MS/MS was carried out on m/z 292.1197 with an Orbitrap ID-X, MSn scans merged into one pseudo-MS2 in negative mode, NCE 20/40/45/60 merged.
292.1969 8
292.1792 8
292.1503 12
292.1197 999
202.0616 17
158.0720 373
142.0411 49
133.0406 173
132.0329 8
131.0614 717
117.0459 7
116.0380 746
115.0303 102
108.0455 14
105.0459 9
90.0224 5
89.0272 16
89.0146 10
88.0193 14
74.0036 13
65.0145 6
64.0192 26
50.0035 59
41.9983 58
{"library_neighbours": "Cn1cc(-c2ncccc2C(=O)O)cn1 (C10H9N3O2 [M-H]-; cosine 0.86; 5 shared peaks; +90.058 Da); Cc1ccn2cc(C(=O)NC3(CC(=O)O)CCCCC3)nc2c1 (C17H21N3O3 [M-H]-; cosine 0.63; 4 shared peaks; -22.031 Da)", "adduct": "[M-H]-", "formula": "C16H15N5O", "fragments": "158.0720 C9H8N3-; 142.0411 C8H4N3-; 133.0406 C7H5N2O-; 116.0380 C7H4N2-; 115.0303 C7H3N2-; 50.0035 C3N-; 41.9983 CNO-", "diagnostic_ions": "41.9983 = cyanate", "smiles": "Cc1cc(NC(=O)c2cncc(-c3cnn(C)c3)c2)ccn1"}
